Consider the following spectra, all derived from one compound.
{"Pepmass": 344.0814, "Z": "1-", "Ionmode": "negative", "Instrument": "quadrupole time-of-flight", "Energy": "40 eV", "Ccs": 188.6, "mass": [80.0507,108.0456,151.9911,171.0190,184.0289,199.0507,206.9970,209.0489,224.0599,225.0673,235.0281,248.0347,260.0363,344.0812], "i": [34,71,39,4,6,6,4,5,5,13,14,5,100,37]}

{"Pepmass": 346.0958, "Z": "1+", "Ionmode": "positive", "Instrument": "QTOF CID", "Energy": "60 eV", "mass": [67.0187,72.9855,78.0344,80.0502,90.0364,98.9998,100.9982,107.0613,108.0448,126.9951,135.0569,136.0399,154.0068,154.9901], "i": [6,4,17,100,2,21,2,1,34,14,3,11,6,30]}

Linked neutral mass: 345.0887 from 344.0814 as [M-H]-, 345.0885 from 346.0958 as [M+H]+
{"formula": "C17H16ClN3O3", "fragments": "from the [M-H]- precursor, 235.0281 C11H8ClN2O2-, 225.0673 C13H9N2O2-, 151.9911 C7H3ClNO-, 108.0456 C6H6NO-, 80.0507 C5H6N-", "smiles": "Cn1ccc(C(=O)Nc2ccc(C(=O)NC3CC3)c(Cl)c2)cc1=O"}
